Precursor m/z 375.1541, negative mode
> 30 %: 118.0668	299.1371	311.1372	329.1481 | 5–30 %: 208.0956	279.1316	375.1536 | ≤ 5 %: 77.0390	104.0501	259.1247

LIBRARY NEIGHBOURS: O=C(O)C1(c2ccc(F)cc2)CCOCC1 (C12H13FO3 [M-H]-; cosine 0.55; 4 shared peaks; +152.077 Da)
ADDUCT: [M+HCOO]-
NEUTRAL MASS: 330.1555
CANDIDATE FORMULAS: C16H21F3N2O2 (+1.2 ppm), C13H25F3N2O2S (-9.0 ppm), C15H29Cl2FO2 (+9.2 ppm); 46 CHNOPSFCl formulas within 10 ppm
FORMULA: C16H21F3N2O2
SMILES: O=C(NC1CCC(C(F)(F)F)CC1)NC(CO)c1ccccc1
INSTRUMENT: Bruker timsTOF Pro 2
COLLISION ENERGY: 20/40/60 eV combined
CCS: 186.6
